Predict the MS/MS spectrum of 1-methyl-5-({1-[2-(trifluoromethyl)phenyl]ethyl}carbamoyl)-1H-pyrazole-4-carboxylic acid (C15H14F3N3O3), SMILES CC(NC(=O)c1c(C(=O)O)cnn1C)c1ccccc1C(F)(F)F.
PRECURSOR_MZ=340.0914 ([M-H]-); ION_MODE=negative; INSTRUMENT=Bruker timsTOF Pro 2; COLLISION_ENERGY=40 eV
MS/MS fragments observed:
81.046 = 36.9% C4H5N2-
144.045 = 24.9% C9H6NO-
145.027 = 100.0% C7H4F3-
148.057 = 17.4% C9H7FN-
150.067 = 12.2% C7H8N3O-
199.025 = 9.5% C9H4F3NO-
210.104 = 9.6%
281.079 = 4.8%
Collision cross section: 174.3
